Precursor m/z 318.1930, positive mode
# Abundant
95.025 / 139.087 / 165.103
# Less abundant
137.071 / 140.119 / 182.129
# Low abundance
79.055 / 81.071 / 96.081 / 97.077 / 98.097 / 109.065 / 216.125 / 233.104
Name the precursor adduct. [M+H]+. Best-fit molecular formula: C16H23N5O2. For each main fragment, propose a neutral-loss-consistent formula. 182.129 C9H16N3O+, 165.103 C9H13N2O+, 139.087 C7H11N2O+, 137.071 C7H9N2O+, 95.025 C4H3N2O+. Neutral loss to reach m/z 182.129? C7H8N2O. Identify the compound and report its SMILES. Cc1nnc(C2CCCN(C(=O)c3ccnn3C(C)C)C2C)o1. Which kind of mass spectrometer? Bruker timsTOF Pro 2. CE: 40 eV. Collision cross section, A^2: 173.6.
